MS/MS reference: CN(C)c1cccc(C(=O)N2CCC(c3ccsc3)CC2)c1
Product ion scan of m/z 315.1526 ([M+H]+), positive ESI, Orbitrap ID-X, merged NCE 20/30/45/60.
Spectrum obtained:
| m/z | rel. int. | ion |
|---|---|---|
| 42.0337 | 6 | C2H4N+ |
| 79.0539 | 5 | C6H7+ |
| 97.0104 | 7 | C5H5S+ |
| 105.0570 | 3 | C7H7N+ |
| 106.0647 | 5 | C7H8N+ |
| 107.0727 | 8 | C7H9N+ |
| 120.0807 | 47 | C8H10N+ |
| 134.0598 | 6 | C8H8NO+ |
| 138.0913 | 6 |  |
| 148.0756 | 72 | C9H10NO+ |
| 151.0578 | 5 | C9H11S+ |
| 315.1524 | 100 | C18H23N2OS+ |
